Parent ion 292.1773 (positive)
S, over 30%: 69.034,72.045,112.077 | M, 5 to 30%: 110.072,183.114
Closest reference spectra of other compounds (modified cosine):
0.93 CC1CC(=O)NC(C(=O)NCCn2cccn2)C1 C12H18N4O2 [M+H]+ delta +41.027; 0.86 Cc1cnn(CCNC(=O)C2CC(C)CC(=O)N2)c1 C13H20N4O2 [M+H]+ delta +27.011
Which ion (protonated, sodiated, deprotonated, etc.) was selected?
[M+H]+
Possible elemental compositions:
C14H21N5O2 (+1.7 ppm), C14H29NOS2 (+3.3 ppm), C9H21F4N5O (+6.2 ppm); 9 CHNOPSFCl formulas within 10 ppm
Molecular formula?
C14H21N5O2
Note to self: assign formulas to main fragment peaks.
183.114 C9H15N2O2+; 112.077 C6H10NO+; 110.072 C5H8N3+; 72.045 C3H6NO+; 69.034 C4H5O+
Identify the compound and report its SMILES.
CC1CC(=O)NC(C(=O)NCCn2cnnc2C2CC2)C1
Instrument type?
Bruker timsTOF Pro 2
Collision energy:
40 eV
Collision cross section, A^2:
163.1
